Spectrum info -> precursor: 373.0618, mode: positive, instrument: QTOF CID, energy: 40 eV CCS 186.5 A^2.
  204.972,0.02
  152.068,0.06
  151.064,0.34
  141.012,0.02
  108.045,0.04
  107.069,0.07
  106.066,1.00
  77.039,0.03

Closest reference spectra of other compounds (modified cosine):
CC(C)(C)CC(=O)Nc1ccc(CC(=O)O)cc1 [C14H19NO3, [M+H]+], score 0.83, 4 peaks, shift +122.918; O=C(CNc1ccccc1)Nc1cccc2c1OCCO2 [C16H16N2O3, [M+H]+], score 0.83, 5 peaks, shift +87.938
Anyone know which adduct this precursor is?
[M+NH4]+
Which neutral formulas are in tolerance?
C15H14ClNO5S (-0.4 ppm), C11H12F3N3O3S2 (+2.1 ppm), C16H15ClFNOS2 (+3.4 ppm), C8H10F5N3O5S (+5.2 ppm); 135 CHNOPSFCl formulas within 10 ppm
What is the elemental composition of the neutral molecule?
C15H14ClNO5S
Which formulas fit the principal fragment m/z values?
106.066 C7H8N+
Name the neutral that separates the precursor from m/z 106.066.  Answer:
C8H10ClNO5S
Structure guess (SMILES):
COc1cc(S(=O)(=O)Nc2ccc(CC(=O)O)cc2)ccc1Cl
